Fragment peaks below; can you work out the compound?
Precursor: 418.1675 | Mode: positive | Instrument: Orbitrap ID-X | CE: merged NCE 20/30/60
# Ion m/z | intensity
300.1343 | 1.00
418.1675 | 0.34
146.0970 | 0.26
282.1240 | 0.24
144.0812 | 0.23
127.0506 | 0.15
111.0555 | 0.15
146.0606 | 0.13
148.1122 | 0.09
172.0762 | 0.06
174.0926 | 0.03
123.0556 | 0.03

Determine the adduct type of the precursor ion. [M+H]+. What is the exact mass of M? 417.1601. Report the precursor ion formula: C23H21FN5O2+. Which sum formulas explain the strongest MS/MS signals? 172.0762 C11H10NO+, 148.1122 C10H14N+, 146.0970 C10H12N+, 144.0812 C10H10N+. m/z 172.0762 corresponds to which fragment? C11H10NO+. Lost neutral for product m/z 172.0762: C12H11FN4O. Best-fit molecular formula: C23H20FN5O2. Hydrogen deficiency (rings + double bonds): 16. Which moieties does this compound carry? amide; benzene ring; imidazole; aryl fluoride. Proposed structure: Cc1nc(-c2noc(-c3ccc(F)cc3)n2)cn1CC(=O)Nc1ccc2c(c1)CCC2.
